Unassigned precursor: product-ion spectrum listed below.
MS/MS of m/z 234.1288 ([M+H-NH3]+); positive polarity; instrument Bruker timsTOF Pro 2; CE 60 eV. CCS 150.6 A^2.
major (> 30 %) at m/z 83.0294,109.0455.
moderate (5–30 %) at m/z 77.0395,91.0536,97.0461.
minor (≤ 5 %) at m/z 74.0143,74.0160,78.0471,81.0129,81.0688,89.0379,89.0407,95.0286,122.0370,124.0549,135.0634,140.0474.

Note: [M+H-NH3]+ assumed; M = 234.1288 + 16.0193 = 250.1481 Da.
There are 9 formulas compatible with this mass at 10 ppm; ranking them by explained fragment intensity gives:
C14H19FN2O -0.3 ppm, 98%
C7H16F2N8 +5.9 ppm, 97%
C11H20F2N2O2 -4.8 ppm, 92%
The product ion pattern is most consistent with C14H19FN2O (mass error -0.3 ppm, RDBE 6).
How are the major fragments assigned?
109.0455 C7H6F+, loss of C7H11NO; fluorobenzyl
97.0461 C6H6F+, loss of C8H11NO
91.0536 C7H7+, loss of C7H10FNO; benzyl/tropylium
Candidate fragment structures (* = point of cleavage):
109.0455 *Cc1ccccc1F
97.0461 *c1ccccc1F
91.0536 *Cc1ccccc1*
Verdict: NC(=O)C1CCCCC1NCc1ccccc1F (formula C14H19FN2O).
